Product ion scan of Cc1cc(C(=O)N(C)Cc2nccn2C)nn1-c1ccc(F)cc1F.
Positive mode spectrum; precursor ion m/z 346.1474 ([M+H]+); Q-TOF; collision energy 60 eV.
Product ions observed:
95.0612 = 100 | 125.0202 = 2 | 152.0312 = 6 | 166.0468 = 5 | 178.0343 = 23 | 221.0529 = 12
CCS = 181.8
